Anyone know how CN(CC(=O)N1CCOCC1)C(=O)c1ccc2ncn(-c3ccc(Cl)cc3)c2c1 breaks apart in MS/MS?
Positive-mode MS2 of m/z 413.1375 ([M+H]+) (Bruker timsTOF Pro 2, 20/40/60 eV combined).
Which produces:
413.1394 = 100 / 228.0457 = 37 / 255.0338 = 34 / 298.0753 = 9 / 227.0382 = 7 / 284.0596 = 5 / 256.0412 = 5 / 200.0273 = 5 / 192.0692 = 3 / 257.0400 = 3 / 241.0535 = 3 / 326.0701 = 2
Collision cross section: 205.3
